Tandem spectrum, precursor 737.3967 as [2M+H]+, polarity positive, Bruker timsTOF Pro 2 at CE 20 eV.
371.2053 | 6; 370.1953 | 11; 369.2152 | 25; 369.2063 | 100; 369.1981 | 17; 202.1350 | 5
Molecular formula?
C19H24N6O2
In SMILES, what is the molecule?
COCCn1cc(NC(=O)N2CCC(c3c[nH]c4ncccc34)CC2)cn1
